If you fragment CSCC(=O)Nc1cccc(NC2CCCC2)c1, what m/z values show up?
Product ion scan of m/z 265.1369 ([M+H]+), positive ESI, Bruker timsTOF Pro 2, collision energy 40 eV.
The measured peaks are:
+++ over 30%: 109.077 [C6H9N2+]
++ 5 to 30%: 92.050 [C6H6N+] / 121.077 [C7H9N2+]
+ up to 5%: 108.069 [C6H8N2+] / 177.139 [C11H17N2+]
